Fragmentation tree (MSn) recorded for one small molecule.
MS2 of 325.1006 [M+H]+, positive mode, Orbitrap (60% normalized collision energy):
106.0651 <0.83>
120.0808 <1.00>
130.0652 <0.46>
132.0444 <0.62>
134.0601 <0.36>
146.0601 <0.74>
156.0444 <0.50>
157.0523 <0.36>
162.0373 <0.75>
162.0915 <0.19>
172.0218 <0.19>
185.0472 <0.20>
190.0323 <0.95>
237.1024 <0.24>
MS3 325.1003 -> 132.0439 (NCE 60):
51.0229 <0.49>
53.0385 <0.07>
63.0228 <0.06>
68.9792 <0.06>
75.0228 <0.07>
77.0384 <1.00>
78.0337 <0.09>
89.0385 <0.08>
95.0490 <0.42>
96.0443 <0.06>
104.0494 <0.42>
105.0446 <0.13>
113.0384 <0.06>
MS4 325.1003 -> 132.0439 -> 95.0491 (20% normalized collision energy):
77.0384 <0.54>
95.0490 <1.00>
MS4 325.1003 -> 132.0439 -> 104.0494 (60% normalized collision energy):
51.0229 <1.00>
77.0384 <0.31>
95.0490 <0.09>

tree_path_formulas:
C18H17N2O2S+ -(C10H11NOS)-> C8H6NO+ -(CO)-> C7H6N+
- Proposed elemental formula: C18H16N2O2S
- Translate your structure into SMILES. Cc1ccc(N2C(=O)CCSC23C(=O)Nc2ccccc23)cc1
- What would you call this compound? 2,4'-dioxo-3'-(4-methylphenyl)-spiro[indoline-3,2'-[1,3]-thiazinane]
